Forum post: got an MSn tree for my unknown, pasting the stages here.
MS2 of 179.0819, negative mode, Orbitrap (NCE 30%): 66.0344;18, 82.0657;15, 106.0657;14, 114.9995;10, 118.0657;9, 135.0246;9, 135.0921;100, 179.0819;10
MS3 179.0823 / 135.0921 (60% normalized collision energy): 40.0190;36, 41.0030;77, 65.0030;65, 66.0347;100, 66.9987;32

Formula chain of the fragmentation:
C9H11N2O2-, minus CO2 gives C8H11N2-
Question: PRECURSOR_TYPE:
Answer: [M-H]-
Question: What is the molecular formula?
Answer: C9H12N2O2
Question: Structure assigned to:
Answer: 2-Methyl-4,5,6,7-tetrahydro-2H-indazole-3-carboxylic acid
Question: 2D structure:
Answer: Cn1nc2c(c1C(=O)O)CCCC2
